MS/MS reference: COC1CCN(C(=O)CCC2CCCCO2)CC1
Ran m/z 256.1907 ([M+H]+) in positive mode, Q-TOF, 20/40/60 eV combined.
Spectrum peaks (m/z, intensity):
Product m/z: 67.0544; 77.0389; 79.0542; 81.0702; 84.0810; 85.0285; 93.0702; 95.0861; 97.0654; 116.1076; 123.0811; 141.0916; 256.1909
Abund: 4.5; 3.0; 5.5; 9.1; 31.8; 2.9; 2.2; 11.5; 12.8; 29.6; 10.9; 34.8; 100.0
annotation: C5H7+; C6H5+; C6H7+; C6H9+; C5H10N+; C4H5O2+; C7H9+; C7H11+; C6H9O+; C6H14NO+; C8H11O+; C8H13O2+; C14H26NO3+
CCS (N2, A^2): 160.8
